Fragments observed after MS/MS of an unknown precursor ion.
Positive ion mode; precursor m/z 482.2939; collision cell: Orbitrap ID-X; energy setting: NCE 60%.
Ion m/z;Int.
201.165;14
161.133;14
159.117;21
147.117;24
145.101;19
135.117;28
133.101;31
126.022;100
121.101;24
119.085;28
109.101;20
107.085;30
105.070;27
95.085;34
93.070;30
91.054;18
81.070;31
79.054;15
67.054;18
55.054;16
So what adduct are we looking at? [M+H-H2O]+. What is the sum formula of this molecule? C26H45NO6S. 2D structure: OS(=O)(=O)CCNC(=O)CCC(C)C1CCC2C3C(O)CC4CC(O)CCC4(C)C3CCC12C.
